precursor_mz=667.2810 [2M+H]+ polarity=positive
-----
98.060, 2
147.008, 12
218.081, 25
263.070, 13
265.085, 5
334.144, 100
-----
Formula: C21H19NO3
Fragments: 334.144 C21H20NO3+, 265.085 C17H13O3+, 263.070 C17H11O3+
Name: 3-methyl-2-phenyl-8-(pyrrolidine-1-carbonyl)-4H-chromen-4-one
Smiles: Cc1c(-c2ccccc2)oc2c(C(=O)N3CCCC3)cccc2c1=O
Instrument: Bruker timsTOF Pro 2
Collision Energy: 60 eV
Ccs: 243.2
